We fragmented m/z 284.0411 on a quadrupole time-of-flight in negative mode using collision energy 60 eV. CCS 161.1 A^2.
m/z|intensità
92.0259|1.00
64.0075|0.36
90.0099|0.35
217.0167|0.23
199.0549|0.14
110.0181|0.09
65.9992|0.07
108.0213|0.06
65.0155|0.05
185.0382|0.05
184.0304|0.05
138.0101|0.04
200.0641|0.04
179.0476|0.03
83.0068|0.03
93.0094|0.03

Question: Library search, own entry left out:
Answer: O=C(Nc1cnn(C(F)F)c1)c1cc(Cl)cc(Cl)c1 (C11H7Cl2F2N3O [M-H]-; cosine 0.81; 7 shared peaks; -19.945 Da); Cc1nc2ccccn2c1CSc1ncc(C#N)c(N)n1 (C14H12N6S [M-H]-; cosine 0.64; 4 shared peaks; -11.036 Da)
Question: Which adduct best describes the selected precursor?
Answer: [M-H]-
Question: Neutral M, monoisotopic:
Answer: 285.0480
Question: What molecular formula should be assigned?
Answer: C12H10ClF2N3O
Question: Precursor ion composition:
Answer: C12H9ClF2N3O-
Question: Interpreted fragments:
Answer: 217.0167 C11H6ClN2O-, 179.0476 C11H5N3-, 138.0101 C5HFN3O-, 92.0259 C4H2N3-, 90.0099 C4N3-
Question: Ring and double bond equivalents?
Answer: 8
Question: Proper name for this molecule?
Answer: 3-chloro-N-[1-(difluoromethyl)-1H-pyrazol-4-yl]-4-methylbenzamide
Question: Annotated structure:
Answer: Cc1ccc(C(=O)Nc2cnn(C(F)F)c2)cc1Cl
